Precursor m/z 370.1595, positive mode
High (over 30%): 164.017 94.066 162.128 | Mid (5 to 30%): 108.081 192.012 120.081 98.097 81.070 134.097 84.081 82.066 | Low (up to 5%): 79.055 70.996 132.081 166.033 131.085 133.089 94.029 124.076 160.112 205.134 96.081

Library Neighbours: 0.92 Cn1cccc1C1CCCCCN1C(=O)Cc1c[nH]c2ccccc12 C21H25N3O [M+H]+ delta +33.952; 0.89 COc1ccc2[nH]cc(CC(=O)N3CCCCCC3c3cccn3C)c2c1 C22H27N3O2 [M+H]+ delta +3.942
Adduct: [M+H]+
Formula: C20H23N3O2S
Fragments: 192.012 C9H6NO2S+, 164.017 C8H6NOS+, 162.128 C11H16N+, 120.081 C8H10N+, 108.081 C7H10N+, 98.097 C6H12N+, 94.066 C6H8N+, 81.070 C6H9+
Groups: amide, furan, thiazole
Smiles: Cn1cccc1C1CCCCCN1C(=O)Cc1csc(-c2ccoc2)n1
Instrument: Bruker timsTOF Pro 2
Collision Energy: 40 eV
Ccs: 187.3
